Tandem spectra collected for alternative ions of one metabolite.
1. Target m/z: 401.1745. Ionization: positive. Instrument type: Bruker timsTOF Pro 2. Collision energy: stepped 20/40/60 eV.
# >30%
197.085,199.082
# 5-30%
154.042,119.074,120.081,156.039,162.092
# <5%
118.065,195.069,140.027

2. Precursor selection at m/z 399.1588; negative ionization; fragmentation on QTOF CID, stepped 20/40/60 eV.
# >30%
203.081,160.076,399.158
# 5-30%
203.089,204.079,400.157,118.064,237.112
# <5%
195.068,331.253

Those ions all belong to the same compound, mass 400.1672 from 401.1745 as [M+H]+; 400.1661 from 399.1588 as [M-H]-.
{"formula": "C21H25ClN4O2", "fragments": "from the [M+H]+ precursor, 197.085 C10H14ClN2+, 162.092 C10H12NO+, 154.042 C8H9ClN+, 120.081 C8H10N+, 119.074 C8H9N+", "smiles": "CC(=O)Nc1cccc(C(C)NC(=O)N2CCN(c3cccc(Cl)c3)CC2)c1"}
